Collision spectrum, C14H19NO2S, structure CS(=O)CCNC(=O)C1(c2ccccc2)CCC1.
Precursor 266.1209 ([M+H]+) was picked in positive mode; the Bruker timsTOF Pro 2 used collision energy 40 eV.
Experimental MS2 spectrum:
{"mzs": [91.055, 103.055, 115.055, 117.071, 129.070, 131.086, 146.097, 174.092], "intensities": [59, 100, 17, 51, 13, 91, 14, 98], "annotation": ["C7H7+", "C8H7+", "C9H7+", "C9H9+", "C10H9+", "C10H11+", "C10H12N+", "C11H12NO+"]}
